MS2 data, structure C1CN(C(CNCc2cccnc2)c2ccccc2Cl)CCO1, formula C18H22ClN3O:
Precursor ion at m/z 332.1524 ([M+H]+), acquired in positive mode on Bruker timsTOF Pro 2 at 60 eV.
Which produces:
65.039  4.1
77.038  4.4 <C6H5+>
80.050  2.9 <C5H6N+>
91.056  3.8 <C7H7+>
92.050  100.0 <C6H6N+>
103.055  6.0 <C8H7+>
119.061  3.6 <C7H7N2+>
125.015  5.0 <C7H6Cl+>
130.066  11.1 <C9H8N+>
144.082  4.2 <C10H10N+>
180.081  10.1
